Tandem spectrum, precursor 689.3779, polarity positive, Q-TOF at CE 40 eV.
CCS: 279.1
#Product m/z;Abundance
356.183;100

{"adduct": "[2M+Na]+", "neutral_mass": "333.1940", "formula": "C19H27NO4"}
